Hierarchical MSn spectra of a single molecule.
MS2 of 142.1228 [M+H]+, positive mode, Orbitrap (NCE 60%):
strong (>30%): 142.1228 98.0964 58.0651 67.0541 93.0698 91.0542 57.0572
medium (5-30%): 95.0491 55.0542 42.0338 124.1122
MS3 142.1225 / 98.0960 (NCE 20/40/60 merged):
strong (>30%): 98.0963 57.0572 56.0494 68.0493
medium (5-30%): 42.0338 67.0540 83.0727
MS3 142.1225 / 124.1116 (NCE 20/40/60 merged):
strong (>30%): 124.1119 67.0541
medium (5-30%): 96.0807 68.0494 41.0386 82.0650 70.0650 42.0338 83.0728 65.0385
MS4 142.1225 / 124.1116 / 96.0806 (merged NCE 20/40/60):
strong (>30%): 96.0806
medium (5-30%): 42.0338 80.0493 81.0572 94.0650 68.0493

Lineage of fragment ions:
C8H16NO+, minus C2H4O gives C6H12N+
C8H16NO+, minus H2O gives C8H14N+, minus C2H4 gives C6H10N+
1. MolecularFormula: C8H15NO
2. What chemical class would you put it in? Alkaloids and derivatives / Tropane alkaloids
3. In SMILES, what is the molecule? CN1C2CCC1CC(O)C2
4. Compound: Tropine
